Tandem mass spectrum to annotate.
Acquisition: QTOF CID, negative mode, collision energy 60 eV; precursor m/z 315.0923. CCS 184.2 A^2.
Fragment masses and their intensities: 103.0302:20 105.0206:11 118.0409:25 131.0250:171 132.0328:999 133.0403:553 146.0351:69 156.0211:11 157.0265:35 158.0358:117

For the [M-H]- case the neutral comes to 315.0923 + 1.0073 = 316.0996 Da.
Mass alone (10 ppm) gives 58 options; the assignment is C15H16N4O2S, error +0.6 ppm, RDBE 10.
Going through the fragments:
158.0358 C8H4N3O-, loss of C7H11NOS
146.0351 C7H4N3O-, loss of C8H11NOS
133.0403 C7H5N2O-, loss of C8H10N2OS
132.0328 C7H4N2O-, loss of C8H11N2OS
131.0250 C7H3N2O-, loss of C8H12N2OS
Cleaved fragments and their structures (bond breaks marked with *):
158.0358 *NC(=O)c1ccc2[nH]c(*)nc2c1
133.0403 *Oc1nc2cc(*)ccc2[nH]1
132.0328 *Oc1nc2cc(*)ccc2[nH]1
131.0250 *Oc1nc2cc(*)ccc2[nH]1
Pretty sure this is CCOc1nc2cc(C(=O)NCc3cnc(C)s3)ccc2[nH]1 - formula checks out as C15H16N4O2S.
